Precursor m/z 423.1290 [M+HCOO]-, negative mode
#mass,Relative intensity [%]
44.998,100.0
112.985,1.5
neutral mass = 378.1304
formula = C18H17F3N4O2
rdbe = 11
groups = amide, benzene ring, pyrazole, trifluoromethyl
smiles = Cc1oc(-c2ccccc2)nc1CCNC(=O)c1cn(C)nc1C(F)(F)F
instrument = Orbitrap ID-X
collision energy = 20% (normalized)
